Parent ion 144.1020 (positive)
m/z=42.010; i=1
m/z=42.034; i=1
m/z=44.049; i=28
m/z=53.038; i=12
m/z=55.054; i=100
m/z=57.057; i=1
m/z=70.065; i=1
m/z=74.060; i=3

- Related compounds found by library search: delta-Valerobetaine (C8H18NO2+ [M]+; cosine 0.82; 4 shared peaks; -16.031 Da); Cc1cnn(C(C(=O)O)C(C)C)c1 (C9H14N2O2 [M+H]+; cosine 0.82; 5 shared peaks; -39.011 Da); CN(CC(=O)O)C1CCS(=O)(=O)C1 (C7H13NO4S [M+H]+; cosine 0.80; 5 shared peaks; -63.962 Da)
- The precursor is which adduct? [M+H]+
- Identify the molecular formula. C7H13NO2
- Interpreted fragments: 74.060 C3H8NO+, 55.054 C4H7+, 53.038 C4H5+, 44.049 C2H6N+
- Functional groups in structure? carboxylic acid, tertiary amine
- Inferred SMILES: CN(CC(=O)O)C1CCC1
- Instrument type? Orbitrap ID-X
- Which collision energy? NCE 60%
